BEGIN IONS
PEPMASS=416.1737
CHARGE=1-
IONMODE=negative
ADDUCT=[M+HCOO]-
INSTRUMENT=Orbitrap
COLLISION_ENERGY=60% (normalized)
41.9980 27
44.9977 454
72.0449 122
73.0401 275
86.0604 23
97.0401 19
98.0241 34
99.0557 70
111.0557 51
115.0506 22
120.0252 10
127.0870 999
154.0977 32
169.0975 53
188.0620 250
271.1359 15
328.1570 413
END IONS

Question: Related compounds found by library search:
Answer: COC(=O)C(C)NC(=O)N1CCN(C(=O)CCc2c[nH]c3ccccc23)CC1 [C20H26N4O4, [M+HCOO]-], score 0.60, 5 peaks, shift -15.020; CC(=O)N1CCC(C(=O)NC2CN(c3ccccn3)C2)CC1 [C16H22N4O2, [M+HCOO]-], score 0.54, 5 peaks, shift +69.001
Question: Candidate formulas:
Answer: C15H27F2NO7 (-0.2 ppm), C19H22FN5O2 (-0.7 ppm), C13H28Cl2FN7 (-3.3 ppm); 28 CHNOPSFCl formulas within 5 ppm
Question: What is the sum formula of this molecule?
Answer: C19H22FN5O2
Question: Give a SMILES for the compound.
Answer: CC(=O)NCC(=O)NC1CCN(c2ccc(-c3cccc(F)c3)nn2)CC1
